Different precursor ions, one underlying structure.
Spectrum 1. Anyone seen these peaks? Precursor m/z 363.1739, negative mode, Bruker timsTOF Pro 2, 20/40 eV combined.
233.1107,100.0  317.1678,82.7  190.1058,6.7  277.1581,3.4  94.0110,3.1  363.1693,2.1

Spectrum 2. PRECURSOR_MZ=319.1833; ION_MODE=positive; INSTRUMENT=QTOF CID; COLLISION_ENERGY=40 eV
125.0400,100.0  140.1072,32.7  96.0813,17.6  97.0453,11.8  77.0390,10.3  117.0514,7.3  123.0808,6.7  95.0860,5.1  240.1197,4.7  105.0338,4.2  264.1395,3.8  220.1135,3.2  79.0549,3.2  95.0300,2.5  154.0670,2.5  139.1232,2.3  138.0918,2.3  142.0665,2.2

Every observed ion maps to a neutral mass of 318.1757 from 363.1739 as [M+HCOO]-; 318.1760 from 319.1833 as [M+H]+.
What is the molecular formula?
C15H24F2N2O3
Assign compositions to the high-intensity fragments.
from the [M+H]+ precursor, 140.1072 C8H14NO+; 125.0400 C7H6FO+; 97.0453 C6H6F+; 96.0813 C6H10N+; 77.0390 C6H5+
Please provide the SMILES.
NC(=O)CC1CCCN(C(=O)C(F)(F)C2(O)CCCC2)CC1
